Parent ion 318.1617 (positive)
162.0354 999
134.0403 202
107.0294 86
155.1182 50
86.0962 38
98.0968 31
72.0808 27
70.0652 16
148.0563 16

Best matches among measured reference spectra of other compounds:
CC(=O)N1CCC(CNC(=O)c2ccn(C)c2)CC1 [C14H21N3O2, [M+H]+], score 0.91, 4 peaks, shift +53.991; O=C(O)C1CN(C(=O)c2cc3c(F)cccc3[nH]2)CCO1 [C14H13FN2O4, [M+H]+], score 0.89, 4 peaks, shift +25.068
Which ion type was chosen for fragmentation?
[M+H]+
Predicted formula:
C17H20FN3O2
Ring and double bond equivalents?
9
Annotated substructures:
amide; lactam; benzene ring; indole; aryl fluoride
Compound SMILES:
CCCN1CCCN(C(=O)c2cc3c(F)cccc3[nH]2)CC1=O
Instrument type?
Bruker timsTOF Pro 2
Which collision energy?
40 eV
CCS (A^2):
175.2
